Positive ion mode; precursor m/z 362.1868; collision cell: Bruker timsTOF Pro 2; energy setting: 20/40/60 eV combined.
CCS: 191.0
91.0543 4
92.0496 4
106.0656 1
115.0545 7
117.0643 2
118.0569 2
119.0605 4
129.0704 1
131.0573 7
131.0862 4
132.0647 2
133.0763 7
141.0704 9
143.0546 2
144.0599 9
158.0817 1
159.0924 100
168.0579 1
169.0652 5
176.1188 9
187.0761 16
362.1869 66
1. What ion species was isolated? [M+H]+
2. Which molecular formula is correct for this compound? C22H23N3O2
3. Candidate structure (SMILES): CC(NC(=O)C1CC12CCOc1ccccc12)c1nc2ccccc2n1C
